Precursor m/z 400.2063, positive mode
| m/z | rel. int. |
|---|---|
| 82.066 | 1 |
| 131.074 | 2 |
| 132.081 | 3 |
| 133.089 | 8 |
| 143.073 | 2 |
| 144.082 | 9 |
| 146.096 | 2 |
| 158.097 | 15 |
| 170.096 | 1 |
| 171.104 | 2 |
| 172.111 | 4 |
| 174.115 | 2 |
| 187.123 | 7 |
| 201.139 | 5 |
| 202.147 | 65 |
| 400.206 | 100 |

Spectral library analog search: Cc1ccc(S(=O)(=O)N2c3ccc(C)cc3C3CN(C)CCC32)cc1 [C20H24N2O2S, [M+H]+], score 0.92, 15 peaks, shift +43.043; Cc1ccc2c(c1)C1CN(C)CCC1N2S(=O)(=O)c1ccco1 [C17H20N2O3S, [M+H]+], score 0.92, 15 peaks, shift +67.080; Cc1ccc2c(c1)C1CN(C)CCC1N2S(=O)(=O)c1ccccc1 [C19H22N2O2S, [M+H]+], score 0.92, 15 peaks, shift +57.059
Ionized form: [M+H]+
Which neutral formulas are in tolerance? C19H30FN3O3S (-0.4 ppm), C22H29N3O2S (+2.4 ppm), C24H27F2NO2 (-4.9 ppm), C16H34ClN3O4S (+7.9 ppm), C14H28F3N7OS (-9.5 ppm); 76 CHNOPSFCl formulas within 10 ppm
Predicted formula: C22H29N3O2S
What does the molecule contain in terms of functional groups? tertiary amine, aniline nitrogen, sulfonamide, benzene ring, piperidine
Candidate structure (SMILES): Cc1ccc2c(c1)C1CN(C)CCC1N2S(=O)(=O)c1ccc(C)c(N(C)C)c1
Which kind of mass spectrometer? Bruker timsTOF Pro 2
Which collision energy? 20/40/60 eV combined
CCS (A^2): 197.3
